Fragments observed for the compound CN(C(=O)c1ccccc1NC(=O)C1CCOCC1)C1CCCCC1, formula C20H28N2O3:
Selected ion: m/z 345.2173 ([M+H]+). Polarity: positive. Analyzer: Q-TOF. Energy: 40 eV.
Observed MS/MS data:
**TALL (above 30% of base peak)** 120.0450 [C7H6NO+], 188.0710 [C11H10NO2+], 214.0870 [C13H12NO2+], 232.0976 [C13H14NO3+]
**MEDIUM (5-30%)** 67.0541 [C5H7+], 83.0492 [C5H7O+], 83.0858 [C6H11+], 114.1282 [C7H16N+], 146.0245 [C8H4NO2+], 148.0399 [C8H6NO2+], 170.0605 [C11H8NO+], 186.0563 [C11H8NO2+], 186.0922 [C12H12NO+], 196.0757 [C13H10NO+]
**SHORT (below 5%)** 85.0644 [C5H9O+], 92.0496 [C6H6N+]
Ion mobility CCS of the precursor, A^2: 185.3
